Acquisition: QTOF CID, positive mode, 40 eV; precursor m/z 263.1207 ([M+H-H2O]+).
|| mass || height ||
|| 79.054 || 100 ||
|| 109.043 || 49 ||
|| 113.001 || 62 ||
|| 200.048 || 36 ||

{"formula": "C14H20N2O2S", "fragments": "79.054 C6H7+", "groups": "alcohol, urea, thiophene", "name": "1-[3-(hydroxymethyl)bicyclo[2.2.1]heptan-2-yl]-3-(5-methylthiophen-2-yl)urea", "smiles": "Cc1ccc(NC(=O)NC2C3CCC(C3)C2CO)s1"}
